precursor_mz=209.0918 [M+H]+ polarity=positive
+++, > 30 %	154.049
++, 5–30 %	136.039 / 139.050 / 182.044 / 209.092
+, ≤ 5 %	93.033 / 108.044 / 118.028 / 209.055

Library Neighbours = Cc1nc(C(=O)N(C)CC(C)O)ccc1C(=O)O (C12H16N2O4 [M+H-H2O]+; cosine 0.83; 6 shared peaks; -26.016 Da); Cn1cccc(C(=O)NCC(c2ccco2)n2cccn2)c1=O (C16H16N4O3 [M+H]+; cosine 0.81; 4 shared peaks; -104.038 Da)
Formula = C10H12N2O3
Fragments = 136.039 C7H6NO2+
Smiles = Cc1nc(C(=O)N(C)C)ccc1C(=O)O
Instrument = Orbitrap ID-X
Collision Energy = NCE 30%
